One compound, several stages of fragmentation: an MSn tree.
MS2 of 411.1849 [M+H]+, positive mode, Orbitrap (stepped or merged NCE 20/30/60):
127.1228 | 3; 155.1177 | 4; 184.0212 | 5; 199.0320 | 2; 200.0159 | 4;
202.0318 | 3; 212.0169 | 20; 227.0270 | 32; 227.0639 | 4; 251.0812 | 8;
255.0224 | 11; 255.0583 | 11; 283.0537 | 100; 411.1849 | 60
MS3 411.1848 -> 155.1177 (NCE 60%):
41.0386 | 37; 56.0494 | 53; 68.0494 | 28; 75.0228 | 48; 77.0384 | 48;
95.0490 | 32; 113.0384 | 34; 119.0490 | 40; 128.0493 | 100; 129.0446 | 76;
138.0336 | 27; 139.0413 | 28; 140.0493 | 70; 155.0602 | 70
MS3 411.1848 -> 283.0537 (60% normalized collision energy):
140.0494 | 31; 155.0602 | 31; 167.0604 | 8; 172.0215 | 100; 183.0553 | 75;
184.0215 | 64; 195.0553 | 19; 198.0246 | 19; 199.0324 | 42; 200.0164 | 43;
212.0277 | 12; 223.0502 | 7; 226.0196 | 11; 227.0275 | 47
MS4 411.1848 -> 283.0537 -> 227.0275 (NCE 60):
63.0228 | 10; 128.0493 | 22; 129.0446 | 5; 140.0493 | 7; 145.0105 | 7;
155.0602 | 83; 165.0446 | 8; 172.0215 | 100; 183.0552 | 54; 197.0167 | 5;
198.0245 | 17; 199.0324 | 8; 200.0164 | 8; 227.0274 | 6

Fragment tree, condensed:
C22H27N4O2S+ -(C14H12N2OS)-> C8H15N2O+
C22H27N4O2S+ -(C7H16N2)-> C15H11N2O2S+ -(C3H4O)-> C12H7N2OS+
Which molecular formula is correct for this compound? C22H26N4O2S
Identify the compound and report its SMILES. CCCN1CCN(C(=O)c2ccc3c(c2)Sc2ncccc2C(=O)N3CC)CC1
